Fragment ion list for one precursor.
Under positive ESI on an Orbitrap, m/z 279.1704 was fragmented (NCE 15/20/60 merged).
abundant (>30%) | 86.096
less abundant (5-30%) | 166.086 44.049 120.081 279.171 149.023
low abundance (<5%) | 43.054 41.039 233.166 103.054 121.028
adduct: [M+H]+
formula: C15H22N2O3
smiles: CC(C)CC(N)C(=O)NC(Cc1ccccc1)C(=O)O
name: H-leu-phe-oh
